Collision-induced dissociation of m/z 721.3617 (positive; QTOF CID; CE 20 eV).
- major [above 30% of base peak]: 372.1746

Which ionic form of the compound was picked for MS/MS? [2M+Na]+. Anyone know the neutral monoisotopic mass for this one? 349.1853. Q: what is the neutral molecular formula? C20H25F2NO2. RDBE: 8.
